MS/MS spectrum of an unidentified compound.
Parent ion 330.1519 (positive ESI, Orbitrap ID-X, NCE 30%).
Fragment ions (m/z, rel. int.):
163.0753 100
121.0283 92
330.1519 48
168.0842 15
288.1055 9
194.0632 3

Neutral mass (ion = [M+H]+): 330.1519 - 1.0073 = 329.1446 Da.
The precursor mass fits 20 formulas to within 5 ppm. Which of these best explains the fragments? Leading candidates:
C11H19N7O5 -0.4 ppm, 100%
C19H23NO2S -1.0 ppm, 100%
C16H24FNO3S -4.5 ppm, 96%
The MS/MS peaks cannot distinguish C19H23NO2S from C11H19N7O5. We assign C19H23NO2S (-1.0 ppm error, RDBE 9).
Taking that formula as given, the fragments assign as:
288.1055 C16H18NO2S+, loss of propene (C3H6)
194.0632 C10H12NOS+, loss of C9H12O
168.0842 C9H14NS+, loss of C10H10O2
163.0753 C10H11O2+, loss of C9H13NS
121.0283 C7H5O2+, loss of C12H19NS
Correct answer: CC(C)Oc1ccc(C(=O)N2CCC(c3ccsc3)CC2)cc1 with formula C19H23NO2S
